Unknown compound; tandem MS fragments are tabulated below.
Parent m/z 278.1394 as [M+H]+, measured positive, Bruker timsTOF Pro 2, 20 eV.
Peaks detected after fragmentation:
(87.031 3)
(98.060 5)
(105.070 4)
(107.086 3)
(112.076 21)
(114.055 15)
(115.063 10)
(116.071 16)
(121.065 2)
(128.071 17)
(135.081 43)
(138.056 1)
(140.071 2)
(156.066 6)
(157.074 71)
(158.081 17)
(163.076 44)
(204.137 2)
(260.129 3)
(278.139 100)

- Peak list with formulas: 163.076 C10H11O2+, 157.074 C7H11NO3+, 135.081 C9H11O+
- What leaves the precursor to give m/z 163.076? C5H9NO2
- What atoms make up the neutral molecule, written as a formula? C15H19NO4
- What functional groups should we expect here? carboxylic acid, amide, benzene ring, pyrrolidine
- Give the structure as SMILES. Cc1cccc(C)c1OCC(=O)N1CCC(C(=O)O)C1
